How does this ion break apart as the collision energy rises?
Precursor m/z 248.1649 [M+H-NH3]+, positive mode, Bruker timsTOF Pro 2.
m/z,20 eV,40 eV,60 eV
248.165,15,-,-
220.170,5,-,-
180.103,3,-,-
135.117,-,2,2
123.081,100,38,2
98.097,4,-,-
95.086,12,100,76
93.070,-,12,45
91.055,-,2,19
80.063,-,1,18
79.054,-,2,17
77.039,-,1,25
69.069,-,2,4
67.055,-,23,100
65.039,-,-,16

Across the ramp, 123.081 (C8H11O+) is the base peak at the low end and 67.055 (C5H7+) at the high end.
FORMULA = C15H24N2O2
SMILES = O=C(C1=CCCCCC1)N(CC(N)=O)C1CCCC1
NAME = 2-[1-(cyclohept-1-en-1-yl)-N-cyclopentylformamido]acetamide
